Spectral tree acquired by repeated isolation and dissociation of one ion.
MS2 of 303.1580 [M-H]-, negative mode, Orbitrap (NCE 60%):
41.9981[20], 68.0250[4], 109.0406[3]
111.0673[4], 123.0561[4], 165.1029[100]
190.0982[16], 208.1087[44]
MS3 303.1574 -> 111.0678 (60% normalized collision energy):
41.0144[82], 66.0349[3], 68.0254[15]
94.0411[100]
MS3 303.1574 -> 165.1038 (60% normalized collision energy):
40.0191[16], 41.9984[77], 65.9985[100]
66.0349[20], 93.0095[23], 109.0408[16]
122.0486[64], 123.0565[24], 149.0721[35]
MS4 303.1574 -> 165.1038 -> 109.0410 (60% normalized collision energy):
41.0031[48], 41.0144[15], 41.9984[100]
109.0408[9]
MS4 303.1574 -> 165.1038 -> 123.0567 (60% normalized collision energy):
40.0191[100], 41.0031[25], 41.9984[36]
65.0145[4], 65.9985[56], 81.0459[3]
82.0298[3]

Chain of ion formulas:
C14H19N6O2- -(C10H12N2O2)-> C4H7N4-
C14H19N6O2- -(C5H6N4O)-> C9H13N2O- -(C4H8)-> C5H5N2O-
C14H19N6O2- -(C5H6N4O)-> C9H13N2O- -(C3H6)-> C6H7N2O-
Best-fit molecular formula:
C14H20N6O2
Structure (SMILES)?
Cc1nc(C(C)(C)C)[nH]c(=O)c1C(=O)NC(C)c1ncn[nH]1
